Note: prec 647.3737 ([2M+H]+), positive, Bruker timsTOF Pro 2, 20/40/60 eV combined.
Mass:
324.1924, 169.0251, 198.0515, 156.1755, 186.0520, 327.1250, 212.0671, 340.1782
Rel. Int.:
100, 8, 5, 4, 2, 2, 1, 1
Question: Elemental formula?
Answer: C16H25N3O4
Question: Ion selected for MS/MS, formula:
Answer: C32H51N6O8+
Question: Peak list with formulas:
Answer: 324.1924 C16H26N3O4+, 198.0515 C7H8N3O4+, 156.1755 C10H22N+
Question: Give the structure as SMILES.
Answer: COc1c(C(=O)N2CCC(C)(C)CC(C)(C)C2)[nH]c(=O)[nH]c1=O
